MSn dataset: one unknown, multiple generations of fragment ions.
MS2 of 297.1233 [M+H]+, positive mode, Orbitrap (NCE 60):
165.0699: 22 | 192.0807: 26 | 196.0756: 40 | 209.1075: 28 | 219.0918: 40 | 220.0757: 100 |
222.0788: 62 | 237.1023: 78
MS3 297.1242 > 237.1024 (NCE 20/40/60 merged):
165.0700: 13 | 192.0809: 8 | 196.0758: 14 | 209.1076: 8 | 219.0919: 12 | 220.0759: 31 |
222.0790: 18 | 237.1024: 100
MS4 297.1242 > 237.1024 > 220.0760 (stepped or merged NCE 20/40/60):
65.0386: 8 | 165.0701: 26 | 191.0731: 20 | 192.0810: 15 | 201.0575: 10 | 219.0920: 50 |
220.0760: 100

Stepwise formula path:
C17H17N2O3+ -(C2H4O2)-> C15H13N2O+ -(H3N)-> C15H10NO+
- Provide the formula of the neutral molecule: C17H16N2O3
- Classification: Organoheterocyclic compounds > Indoles and derivatives > Indolines
- SMILES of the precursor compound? Cc1c[nH]c(C=C2C(=O)Nc3ccccc32)c1CCC(=O)O
